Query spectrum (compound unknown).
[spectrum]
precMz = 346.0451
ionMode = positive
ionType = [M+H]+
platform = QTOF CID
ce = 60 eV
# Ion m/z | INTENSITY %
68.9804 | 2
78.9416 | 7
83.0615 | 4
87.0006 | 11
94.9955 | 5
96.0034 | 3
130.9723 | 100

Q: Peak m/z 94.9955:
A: C5H3S+
Q: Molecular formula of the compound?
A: C13H16ClN3O2S2
Q: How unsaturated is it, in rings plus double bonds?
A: 7
Q: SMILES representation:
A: Cn1cc(C2CS(=O)(=O)CCN2Cc2ccc(Cl)s2)cn1
